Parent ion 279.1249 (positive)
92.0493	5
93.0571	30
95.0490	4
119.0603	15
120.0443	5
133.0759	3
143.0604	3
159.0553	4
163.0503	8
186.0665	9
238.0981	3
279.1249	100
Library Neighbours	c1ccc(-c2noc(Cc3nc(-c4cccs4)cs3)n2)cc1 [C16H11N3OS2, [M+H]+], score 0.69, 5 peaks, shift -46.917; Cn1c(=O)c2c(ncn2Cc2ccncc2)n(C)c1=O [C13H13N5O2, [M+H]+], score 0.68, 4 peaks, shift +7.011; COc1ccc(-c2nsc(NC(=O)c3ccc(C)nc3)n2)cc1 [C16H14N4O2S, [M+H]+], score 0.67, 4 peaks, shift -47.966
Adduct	[M+H]+
Formula	C16H14N4O
Fragments	238.0981 C14H12N3O+, 186.0665 C10H8N3O+, 159.0553 C9H7N2O+, 133.0759 C8H9N2+, 120.0443 C7H6NO+, 119.0603 C7H7N2+, 93.0571 C6H7N+, 92.0493 C6H6N+
Smiles	CC1=NN(c2ccccc2)C(=O)C1N=Nc1ccccc1
Instrument	Orbitrap ID-X
Collision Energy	NCE 20%
